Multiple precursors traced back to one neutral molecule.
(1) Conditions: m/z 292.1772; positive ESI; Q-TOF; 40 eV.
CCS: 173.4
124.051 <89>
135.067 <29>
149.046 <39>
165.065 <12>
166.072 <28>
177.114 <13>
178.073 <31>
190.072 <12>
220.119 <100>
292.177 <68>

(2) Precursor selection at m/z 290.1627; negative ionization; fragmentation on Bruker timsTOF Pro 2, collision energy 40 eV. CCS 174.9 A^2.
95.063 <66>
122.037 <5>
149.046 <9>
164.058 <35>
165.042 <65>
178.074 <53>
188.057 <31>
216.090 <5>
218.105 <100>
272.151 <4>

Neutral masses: 291.1699 from 292.1772 as [M+H]+; 291.1700 from 290.1627 as [M-H]-.
1. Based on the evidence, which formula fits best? C14H21N5O2
2. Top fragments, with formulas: from the [M-H]- precursor, 218.105 C10H12N5O-, 188.057 C8H6N5O-, 178.074 C7H8N5O-, 164.058 C6H6N5O-, 149.046 C6H5N4O-
3. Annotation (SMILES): CCC1CN(c2nc3c(cnn3C)c(=O)[nH]2)C(CC)CO1
4. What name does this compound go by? 6-(2,5-diethylmorpholin-4-yl)-1-methyl-1H,4H,5H-pyrazolo[3,4-d]pyrimidin-4-one
